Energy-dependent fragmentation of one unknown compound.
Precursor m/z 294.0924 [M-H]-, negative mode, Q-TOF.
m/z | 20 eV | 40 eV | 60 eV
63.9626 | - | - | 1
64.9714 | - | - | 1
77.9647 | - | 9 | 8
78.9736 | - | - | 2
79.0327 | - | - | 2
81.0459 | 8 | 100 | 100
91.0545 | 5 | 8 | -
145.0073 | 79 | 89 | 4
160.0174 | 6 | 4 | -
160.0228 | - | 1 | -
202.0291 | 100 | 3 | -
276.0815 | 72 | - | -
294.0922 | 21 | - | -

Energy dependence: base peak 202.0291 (C6H8N3O3S-) at low CE -> 81.0459 (C4H5N2-) at high CE.
Fragments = 276.0815 C13H14N3O2S-; 202.0291 C6H8N3O3S-; 145.0073 C4H5N2O2S-; 81.0459 C4H5N2-
Formula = C13H17N3O3S
Smiles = Cn1cc(S(=O)(=O)NCC(O)Cc2ccccc2)cn1
Name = N-(2-hydroxy-3-phenylpropyl)-1-methyl-1H-pyrazole-4-sulfonamide
